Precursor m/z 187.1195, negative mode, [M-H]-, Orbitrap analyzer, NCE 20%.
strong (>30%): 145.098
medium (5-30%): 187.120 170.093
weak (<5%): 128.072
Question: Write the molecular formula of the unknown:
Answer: C7H16N4O2
Question: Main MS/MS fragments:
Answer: 170.093 C7H12N3O2-, 128.072 C6H10NO2-
Question: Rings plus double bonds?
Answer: 2
Question: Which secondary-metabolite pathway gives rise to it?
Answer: Amino acids and Peptides; Small peptides
Question: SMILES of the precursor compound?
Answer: NC(N)=NCCCCC(N)C(=O)O
Question: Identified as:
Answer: L-Homoarginine
Question: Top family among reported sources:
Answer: Fabaceae
